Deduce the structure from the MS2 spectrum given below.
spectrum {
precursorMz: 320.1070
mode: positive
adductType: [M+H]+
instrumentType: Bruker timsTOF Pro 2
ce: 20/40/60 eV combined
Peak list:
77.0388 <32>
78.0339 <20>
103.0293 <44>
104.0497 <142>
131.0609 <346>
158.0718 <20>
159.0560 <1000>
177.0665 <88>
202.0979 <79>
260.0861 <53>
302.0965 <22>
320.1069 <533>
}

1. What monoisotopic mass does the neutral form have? 319.0991
2. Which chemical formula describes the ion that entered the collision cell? C15H18N3O3S+
3. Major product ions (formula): 260.0861 C13H14N3OS+; 202.0979 C11H12N3O+; 159.0560 C9H7N2O+; 131.0609 C8H7N2+
4. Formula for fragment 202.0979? C11H12N3O+
5. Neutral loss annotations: C2H4O2 (acetic acid) to 260.0861
6. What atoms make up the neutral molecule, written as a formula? C15H17N3O3S
7. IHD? 9
8. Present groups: carboxylic acid, amide, thioether, pyridine, imidazole
9. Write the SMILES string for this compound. Cc1cccc2nc(C(=O)N3CCSCC3CC(=O)O)cn12
